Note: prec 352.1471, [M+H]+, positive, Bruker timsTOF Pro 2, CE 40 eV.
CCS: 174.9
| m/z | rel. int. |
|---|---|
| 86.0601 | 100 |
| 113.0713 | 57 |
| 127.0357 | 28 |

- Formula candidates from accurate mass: C17H19F2N3O3 (+1.1 ppm), C12H23ClFN7S (-2.8 ppm), C11H21F4N3O5 (-5.4 ppm), C15H19ClFN7 (+6.8 ppm), C10H24F2N3O6P (+7.8 ppm); 65 CHNOPSFCl formulas within 10 ppm
- Write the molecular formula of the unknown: C17H19F2N3O3
- Main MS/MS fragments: 127.0357 C7H5F2+, 113.0713 C5H9N2O+, 86.0601 C4H8NO+
- Substructure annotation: amide; benzene ring; morpholine; aryl fluoride
- Translate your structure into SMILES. CC(C)c1nnc(C2COCCN2C(=O)Cc2cccc(F)c2F)o1
